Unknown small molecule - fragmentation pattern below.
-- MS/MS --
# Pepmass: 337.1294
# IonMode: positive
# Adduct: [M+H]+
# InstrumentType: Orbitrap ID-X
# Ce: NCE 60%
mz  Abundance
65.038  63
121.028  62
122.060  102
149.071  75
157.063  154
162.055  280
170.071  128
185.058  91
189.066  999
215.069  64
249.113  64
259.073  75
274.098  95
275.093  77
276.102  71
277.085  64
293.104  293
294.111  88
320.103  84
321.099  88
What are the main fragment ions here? 293.104 C16H13N4O2+; 274.098 C17H12N3O+; 170.071 C10H8N3+; 157.063 C9H7N3+; 122.060 C7H8NO+. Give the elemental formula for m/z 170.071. C10H8N3+. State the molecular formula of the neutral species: C18H16N4O3. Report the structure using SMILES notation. COc1ccc(Nc2nccc(Nc3cccc(C(=O)O)c3)n2)cc1.
